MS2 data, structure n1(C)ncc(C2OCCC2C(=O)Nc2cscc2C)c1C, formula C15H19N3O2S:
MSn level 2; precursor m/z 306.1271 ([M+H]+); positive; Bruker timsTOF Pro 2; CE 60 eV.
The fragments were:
78.0341 (7) (C5H4N+)
80.0495 (17) (C5H6N+)
81.0565 (14)
85.0109 (16) (C4H5S+)
97.0110 (8) (C5H5S+)
97.0763 (11) (C5H9N2+)
108.0817 (6)
109.0763 (21) (C6H9N2+)
112.0221 (100) (C5H6NS+)
114.0372 (15) (C5H8NS+)
121.0766 (7) (C7H9N2+)
123.0936 (5)
133.0765 (7) (C8H9N2+)
135.0923 (11) (C8H11N2+)
140.0168 (19) (C6H6NOS+)
174.0378 (5) (C10H8NS+)
